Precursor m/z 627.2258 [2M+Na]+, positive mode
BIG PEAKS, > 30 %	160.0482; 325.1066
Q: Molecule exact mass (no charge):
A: 302.1179
Q: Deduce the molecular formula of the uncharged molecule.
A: C15H15FN4O2
Q: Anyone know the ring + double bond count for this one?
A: 10
Q: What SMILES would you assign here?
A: Cc1cc(NC(=O)C(=O)N2CCc3cccc(F)c32)nn1C
Q: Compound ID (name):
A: N-(1,5-dimethyl-1H-pyrazol-3-yl)-2-(7-fluoro-2,3-dihydro-1H-indol-1-yl)-2-oxoacetamide
Q: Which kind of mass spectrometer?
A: Bruker timsTOF Pro 2
Q: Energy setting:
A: 60 eV
Q: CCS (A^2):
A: 234.4
